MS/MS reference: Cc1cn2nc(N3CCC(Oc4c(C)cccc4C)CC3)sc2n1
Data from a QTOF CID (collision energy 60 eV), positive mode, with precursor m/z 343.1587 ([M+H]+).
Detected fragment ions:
strong (>30%): 113.017 167.039 [C6H7N4S+] 86.007
medium (5-30%): 180.059 [C8H10N3S+] 109.077 81.046 221.086 [C10H13N4S+] 166.044 [C7H8N3S+] 181.058 193.055 [C8H9N4S+]
weak (<5%): 153.035 82.066 [C5H8N+]
Collision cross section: 188.3
